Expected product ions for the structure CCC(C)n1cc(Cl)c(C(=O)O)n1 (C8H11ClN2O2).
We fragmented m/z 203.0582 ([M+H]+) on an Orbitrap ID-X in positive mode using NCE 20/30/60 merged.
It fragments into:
> 128.985 ... 1.000 C4H2ClN2O+
> 203.058 ... 0.998 C8H12ClN2O2+
> 146.995 ... 0.682 C4H4ClN2O2+
> 72.984 ... 0.467
> 185.047 ... 0.354 C8H10ClN2O+
> 57.070 ... 0.301 C4H9+
> 41.038 ... 0.079 C3H5+
> 73.979 ... 0.062
> 66.010 ... 0.047
